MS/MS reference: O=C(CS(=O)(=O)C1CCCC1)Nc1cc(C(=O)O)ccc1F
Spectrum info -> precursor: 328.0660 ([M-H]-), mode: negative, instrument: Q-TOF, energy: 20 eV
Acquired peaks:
<MZ>136.020 147.049 173.028 176.035 180.010 308.060 328.066</MZ>
<intensity>26 6 5 2 100 51 3</intensity>
Ion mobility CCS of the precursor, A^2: 172.3
